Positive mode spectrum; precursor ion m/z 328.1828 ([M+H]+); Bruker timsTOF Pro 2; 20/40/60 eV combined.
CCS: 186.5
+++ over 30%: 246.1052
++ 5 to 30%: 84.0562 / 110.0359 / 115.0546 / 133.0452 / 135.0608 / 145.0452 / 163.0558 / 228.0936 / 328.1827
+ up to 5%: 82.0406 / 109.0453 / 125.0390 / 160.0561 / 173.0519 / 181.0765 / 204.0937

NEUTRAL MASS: 327.1747
PRECURSOR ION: C19H23FN3O+
DIAGNOSTIC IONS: 109.0453 = fluorobenzyl
FORMULA: C19H22FN3O
GROUPS: amide, benzene ring, pyrazole, aryl fluoride
SMILES: O=C(Nc1ccnn1C1CCCCC1)C1CC1c1cccc(F)c1
